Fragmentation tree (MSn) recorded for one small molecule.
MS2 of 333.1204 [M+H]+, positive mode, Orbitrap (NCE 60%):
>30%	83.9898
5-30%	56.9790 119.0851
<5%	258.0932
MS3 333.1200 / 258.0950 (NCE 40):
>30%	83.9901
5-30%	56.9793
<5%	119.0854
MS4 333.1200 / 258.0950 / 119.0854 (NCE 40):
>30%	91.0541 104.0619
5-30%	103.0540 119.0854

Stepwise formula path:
C16H21N4S2+, minus C3H7S gives C13H14N4S+, minus C4H3N4S gives C9H11+
{"formula": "C16H20N4S2", "smiles": "CCCSCc1nnc2sc(Cc3ccc(C)c(C)c3)nn12"}
